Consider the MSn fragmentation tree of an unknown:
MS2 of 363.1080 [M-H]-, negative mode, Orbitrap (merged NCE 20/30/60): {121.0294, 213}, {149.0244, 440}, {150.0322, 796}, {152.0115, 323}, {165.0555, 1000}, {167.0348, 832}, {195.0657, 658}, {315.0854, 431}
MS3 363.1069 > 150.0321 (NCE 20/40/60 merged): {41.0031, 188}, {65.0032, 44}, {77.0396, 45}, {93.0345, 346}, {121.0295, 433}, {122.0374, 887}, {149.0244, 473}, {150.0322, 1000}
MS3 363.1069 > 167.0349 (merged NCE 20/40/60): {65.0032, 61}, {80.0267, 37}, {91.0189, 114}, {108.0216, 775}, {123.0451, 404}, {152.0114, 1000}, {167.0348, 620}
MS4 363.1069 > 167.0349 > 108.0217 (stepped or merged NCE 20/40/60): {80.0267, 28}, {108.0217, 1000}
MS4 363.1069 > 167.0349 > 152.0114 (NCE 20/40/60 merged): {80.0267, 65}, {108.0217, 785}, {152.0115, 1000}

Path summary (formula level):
C18H19O8- -(C10H13O5)-> C8H6O3-
C18H19O8- -(C10H12O4)-> C8H7O4- -(C2H3O2)-> C6H4O2-
C18H19O8- -(C10H12O4)-> C8H7O4- -(CH3)-> C7H4O4-
Q: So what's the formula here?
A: C18H20O8
Q: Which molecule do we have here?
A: 3-methoxy-4-[2-methoxy-4-(1,2,3-trihydroxypropyl)phenoxy]benzoic acid
Q: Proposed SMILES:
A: COc1cc(C(=O)O)ccc1Oc1ccc(C(O)C(O)CO)cc1OC
